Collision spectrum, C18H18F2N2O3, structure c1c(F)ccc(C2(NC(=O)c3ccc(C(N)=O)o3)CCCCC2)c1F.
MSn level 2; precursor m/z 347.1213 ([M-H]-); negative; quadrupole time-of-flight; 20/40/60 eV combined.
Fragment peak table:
327.115  100;
110.023  12;
93.015  10;
347.120  8;
191.088  7;
113.020  4
